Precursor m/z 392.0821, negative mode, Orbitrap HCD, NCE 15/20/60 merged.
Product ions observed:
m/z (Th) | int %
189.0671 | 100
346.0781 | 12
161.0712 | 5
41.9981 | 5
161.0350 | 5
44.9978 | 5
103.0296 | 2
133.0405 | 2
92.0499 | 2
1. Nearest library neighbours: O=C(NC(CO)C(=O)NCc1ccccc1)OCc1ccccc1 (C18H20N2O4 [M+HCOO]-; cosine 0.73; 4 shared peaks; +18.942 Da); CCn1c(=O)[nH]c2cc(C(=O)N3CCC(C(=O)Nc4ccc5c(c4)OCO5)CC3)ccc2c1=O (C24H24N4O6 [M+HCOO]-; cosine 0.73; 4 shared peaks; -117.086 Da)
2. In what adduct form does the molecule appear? [M+HCOO]-
3. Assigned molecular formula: C17H15ClFN3O2
4. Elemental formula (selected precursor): C18H16ClFN3O4-
5. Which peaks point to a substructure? 41.9981 = cyanate
6. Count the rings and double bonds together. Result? 11
7. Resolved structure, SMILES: C1(=O)CC(C(=O)NCc2cccnc2)CN1c1ccc(Cl)c(F)c1
8. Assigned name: EiM08-09420
